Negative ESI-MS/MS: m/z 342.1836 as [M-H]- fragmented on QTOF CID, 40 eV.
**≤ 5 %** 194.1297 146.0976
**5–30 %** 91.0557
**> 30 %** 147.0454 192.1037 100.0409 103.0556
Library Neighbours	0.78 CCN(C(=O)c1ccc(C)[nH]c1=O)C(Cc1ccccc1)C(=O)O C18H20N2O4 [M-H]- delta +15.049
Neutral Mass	343.1896
Formula	C19H25N3O3
Smiles	CCN(C(=O)Cc1c(C)nn(C)c1C)C(Cc1ccccc1)C(=O)O
